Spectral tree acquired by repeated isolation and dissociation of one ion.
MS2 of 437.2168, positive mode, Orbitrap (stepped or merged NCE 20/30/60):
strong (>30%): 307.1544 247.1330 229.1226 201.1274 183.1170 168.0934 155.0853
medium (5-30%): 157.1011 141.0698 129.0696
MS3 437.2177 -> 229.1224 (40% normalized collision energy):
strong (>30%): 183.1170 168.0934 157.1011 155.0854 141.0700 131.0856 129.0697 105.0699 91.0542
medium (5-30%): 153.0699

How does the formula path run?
C23H33O8+ -(C8H16O6)-> C15H17O2+
adduct	[M+H]+
formula	C23H32O8
np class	Terpenoids; Sesquiterpenoids; Germacrane sesquiterpenoids
smiles	C(CCC(C)C1=C(COC(=O)C(C)C)CC2OC(=O)C(=C)C2C1OC(C)=O)OC(C)=O
